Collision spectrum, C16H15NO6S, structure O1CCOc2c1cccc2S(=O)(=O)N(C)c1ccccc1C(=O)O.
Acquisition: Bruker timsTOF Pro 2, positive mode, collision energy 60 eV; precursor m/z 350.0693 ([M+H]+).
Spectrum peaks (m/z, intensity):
strong (>30%): 104.0500 105.0575 107.0132
medium (5-30%): 77.0391 79.0539 78.0466 116.0504 133.0524 91.0549 134.0602 132.0448
weak (<5%): 79.0181 212.0715 151.0624
CCS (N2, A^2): 166.8
